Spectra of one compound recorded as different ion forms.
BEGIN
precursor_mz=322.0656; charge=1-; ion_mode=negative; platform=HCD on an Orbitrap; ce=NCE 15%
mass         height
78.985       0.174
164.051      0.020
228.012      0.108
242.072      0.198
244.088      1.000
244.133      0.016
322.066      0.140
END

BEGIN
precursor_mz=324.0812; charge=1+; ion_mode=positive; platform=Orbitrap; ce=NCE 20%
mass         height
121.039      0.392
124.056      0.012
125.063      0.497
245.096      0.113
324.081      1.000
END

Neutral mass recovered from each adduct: 323.0729 from 322.0656 as [M-H]-; 323.0739 from 324.0812 as [M+H]+.
Question: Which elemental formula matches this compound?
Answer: C14H14FN3O3S
Question: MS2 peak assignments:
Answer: from the [M+H]+ precursor, 245.096 C13H12FN3O+, 121.039 C6H5N2O+
Question: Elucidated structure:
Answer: CS(=O)(=O)N(CC(=O)Nc1cccnc1)c1cccc(F)c1
